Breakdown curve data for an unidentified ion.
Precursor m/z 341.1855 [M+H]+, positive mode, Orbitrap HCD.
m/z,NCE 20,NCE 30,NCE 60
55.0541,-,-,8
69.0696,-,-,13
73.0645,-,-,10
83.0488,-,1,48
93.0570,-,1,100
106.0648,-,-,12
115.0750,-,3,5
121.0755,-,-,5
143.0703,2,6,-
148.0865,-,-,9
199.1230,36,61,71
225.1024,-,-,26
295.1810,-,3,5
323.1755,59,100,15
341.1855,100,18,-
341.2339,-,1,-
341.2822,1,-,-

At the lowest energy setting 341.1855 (C20H25N2O3+) is the base peak; at the highest, 93.0570 (C6H7N+) is.
1. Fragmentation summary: 323.1755 C20H23N2O2+, 225.1024 C14H13N2O+, 199.1230 C13H15N2+, 106.0648 C7H8N+, 93.0570 C6H7N+, 83.0488 C5H7O+, 69.0696 C5H9+
2. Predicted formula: C20H24N2O3
3. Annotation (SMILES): CC(C)(CC(=O)O)CC(=O)Nc1cccc(CCc2ccncc2)c1
4. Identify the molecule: 3,3-dimethyl-5-oxo-5-{3-[2-(4-pyridinyl)ethyl]anilino}pentanoic acid
